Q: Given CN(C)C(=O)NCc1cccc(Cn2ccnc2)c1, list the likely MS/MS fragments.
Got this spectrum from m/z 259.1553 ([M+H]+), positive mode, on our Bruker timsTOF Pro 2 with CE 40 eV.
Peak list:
72.045,100|77.040,4|79.055,5|91.055,6|103.055,5|105.071,50|118.066,3|146.061,38
Collision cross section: 159.0
